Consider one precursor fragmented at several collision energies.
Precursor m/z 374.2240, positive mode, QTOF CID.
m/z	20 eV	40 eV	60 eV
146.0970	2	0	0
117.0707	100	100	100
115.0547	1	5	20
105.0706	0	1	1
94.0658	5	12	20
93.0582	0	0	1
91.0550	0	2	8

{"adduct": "[M+H]+", "formula": "C24H27N3O", "smiles": "c1(CNC(=O)N(Cc2ccc(C)cc2)C2CCc3ccccc32)cccn1C", "name": "1-(2,3-dihydro-1H-inden-1-yl)-3-[(1-methyl-1H-pyrrol-2-yl)methyl]-1-[(4-methylphenyl)methyl]urea"}
